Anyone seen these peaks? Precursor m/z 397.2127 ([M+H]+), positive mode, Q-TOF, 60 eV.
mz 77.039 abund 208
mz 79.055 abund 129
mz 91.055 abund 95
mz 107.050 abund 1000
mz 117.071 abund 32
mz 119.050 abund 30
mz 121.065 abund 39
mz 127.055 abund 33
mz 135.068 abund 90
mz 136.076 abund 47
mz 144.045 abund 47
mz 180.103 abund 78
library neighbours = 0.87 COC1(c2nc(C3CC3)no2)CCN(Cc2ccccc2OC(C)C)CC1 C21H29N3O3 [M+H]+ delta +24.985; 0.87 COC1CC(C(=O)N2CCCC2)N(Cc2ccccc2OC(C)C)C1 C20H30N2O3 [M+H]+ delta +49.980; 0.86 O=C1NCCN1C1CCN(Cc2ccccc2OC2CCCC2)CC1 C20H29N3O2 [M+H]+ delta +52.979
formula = C23H28N2O4
fragments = 107.050 C7H7O+, 79.055 C6H7+, 77.039 C6H5+
name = N-{[2-(cyclopentyloxy)phenyl]methyl}-2-(3-hydroxyphenyl)morpholine-4-carboxamide
smiles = O=C(NCc1ccccc1OC1CCCC1)N1CCOC(c2cccc(O)c2)C1
